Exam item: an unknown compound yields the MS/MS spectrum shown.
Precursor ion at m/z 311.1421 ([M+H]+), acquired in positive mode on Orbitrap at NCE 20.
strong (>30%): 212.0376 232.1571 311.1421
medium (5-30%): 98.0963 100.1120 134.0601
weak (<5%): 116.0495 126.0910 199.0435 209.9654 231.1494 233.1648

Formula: C15H22N2O3S
Groups: amide, aniline nitrogen, sulfonamide, benzene ring, piperidine
Smiles: CC1CCN(C(=O)c2ccccc2N(C)S(C)(=O)=O)CC1
